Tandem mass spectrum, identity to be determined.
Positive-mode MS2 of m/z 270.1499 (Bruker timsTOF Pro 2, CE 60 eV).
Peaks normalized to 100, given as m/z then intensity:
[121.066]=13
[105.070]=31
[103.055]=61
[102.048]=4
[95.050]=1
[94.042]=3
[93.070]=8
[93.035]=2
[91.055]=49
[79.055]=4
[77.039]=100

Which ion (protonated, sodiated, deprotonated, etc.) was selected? [M+H]+
Elemental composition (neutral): C17H19NO2
What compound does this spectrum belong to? N-[2-(4-hydroxyphenyl)ethyl]-2-(4-methylphenyl)acetamide
Enter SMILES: Cc1ccc(CC(=O)NCCc2ccc(O)cc2)cc1
